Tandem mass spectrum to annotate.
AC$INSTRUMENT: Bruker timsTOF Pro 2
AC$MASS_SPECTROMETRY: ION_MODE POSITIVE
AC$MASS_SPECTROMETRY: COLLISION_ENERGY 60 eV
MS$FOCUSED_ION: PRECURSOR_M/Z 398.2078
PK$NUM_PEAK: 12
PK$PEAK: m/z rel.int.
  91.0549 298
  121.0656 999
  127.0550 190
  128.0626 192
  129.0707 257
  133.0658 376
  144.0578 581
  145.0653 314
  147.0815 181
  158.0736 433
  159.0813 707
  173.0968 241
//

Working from [M+H]+: M = 398.2078 - 1.0073 = 397.2005 Da.
Got 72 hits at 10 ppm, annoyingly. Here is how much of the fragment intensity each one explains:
C15H27N9O2S -0.8 ppm, 100%
C22H27N3O4 +0.9 ppm, 100%
C19H28FN3O5 -2.0 ppm, 100%
Equal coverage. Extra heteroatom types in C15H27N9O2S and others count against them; C22H27N3O4 stands (+0.9 ppm, RDBE 11).
Consistent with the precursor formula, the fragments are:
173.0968 C12H13O+, loss of C10H15N3O3
159.0813 C11H11O+, loss of C11H17N3O3
145.0653 C10H9O+, loss of C12H19N3O3
133.0658 C9H9O+, loss of C13H19N3O3
129.0707 C10H9+, loss of C12H19N3O4
121.0656 C8H9O+, loss of C14H19N3O3
91.0549 C7H7+, loss of C15H21N3O4
These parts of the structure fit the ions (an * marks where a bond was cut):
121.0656 *C(=O)C1(*)CC2(CCC2)C1
91.0549 *C1(*)CC2(CCC2)C1
What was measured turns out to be COc1ccc(C2(C(=O)N3CCOC(c4nnc(C)o4)C3)CC3(CCC3)C2)cc1, i.e. C22H27N3O4.
